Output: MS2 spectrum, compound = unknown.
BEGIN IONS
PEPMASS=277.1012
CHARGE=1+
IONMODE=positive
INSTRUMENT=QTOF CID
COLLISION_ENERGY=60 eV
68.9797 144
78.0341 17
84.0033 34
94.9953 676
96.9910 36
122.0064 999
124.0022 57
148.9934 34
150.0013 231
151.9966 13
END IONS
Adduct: [M+H]+
Formula: C14H16N2O2S
Smiles: CCN(C(=O)c1nc(-c2cccs2)oc1C)C1CC1
